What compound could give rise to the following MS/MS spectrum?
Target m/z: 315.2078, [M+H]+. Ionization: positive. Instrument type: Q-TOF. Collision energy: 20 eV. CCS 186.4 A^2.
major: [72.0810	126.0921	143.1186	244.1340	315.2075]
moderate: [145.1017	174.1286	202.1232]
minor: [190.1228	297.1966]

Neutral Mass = 314.1994
Precursor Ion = C19H27N2O2+
Fragments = 244.1340 C15H18NO2+, 174.1286 C12H16N+, 143.1186 C7H15N2O+, 126.0921 C7H12NO+, 72.0810 C4H10N+
Neutral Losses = C4H9N (pyrrolidine) to 244.1340
Formula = C19H26N2O2
Rdbe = 8
Groups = amide; benzene ring; pyrrolidine
Smiles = O=C(Cc1ccc2c(c1)CCCC2)NCCC(=O)N1CCCC1
